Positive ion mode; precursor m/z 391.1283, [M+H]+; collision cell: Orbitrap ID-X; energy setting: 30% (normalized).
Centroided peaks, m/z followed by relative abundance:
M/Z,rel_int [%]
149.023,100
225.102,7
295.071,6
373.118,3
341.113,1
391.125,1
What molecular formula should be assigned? C22H18N2O5
Elucidated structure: c1cc2c(cc1C(=O)Nc1ccc3c(c1)N(C(=O)c1ccco1)CCC3)OCO2
